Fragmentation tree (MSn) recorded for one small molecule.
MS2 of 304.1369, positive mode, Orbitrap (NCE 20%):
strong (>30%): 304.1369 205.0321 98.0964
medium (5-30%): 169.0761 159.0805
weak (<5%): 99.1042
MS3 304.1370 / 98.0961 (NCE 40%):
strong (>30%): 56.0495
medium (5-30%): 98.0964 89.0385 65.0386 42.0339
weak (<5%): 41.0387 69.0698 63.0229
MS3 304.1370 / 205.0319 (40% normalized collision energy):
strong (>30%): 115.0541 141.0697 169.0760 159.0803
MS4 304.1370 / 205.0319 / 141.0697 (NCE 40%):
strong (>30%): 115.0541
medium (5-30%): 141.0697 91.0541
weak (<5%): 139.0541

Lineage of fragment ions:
C17H22NO2S+, minus C11H10O2S gives C6H12N+
C17H22NO2S+, minus C6H13N gives C11H9O2S+, minus O2S gives C11H9+
Adduct	[M+H]+
Formula	C17H21NO2S
Smiles	Cc1ccc2cc(S(=O)(=O)N3CCC(C)CC3)ccc2c1
